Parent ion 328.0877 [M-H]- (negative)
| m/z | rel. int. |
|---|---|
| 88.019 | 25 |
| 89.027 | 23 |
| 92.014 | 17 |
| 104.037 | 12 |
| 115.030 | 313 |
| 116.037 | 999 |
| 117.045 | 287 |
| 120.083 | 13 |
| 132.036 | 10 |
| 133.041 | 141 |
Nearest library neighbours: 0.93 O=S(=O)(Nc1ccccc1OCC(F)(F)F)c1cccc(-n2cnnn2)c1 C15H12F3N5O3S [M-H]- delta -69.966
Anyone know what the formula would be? C15H15N5O2S
Structural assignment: n1ncn(-c2cccc(S(=O)(=O)Nc3c(C)cccc3C)c2)n1
Instrument: Bruker timsTOF Pro 2
Energy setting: 60 eV
Collision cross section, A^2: 169.9
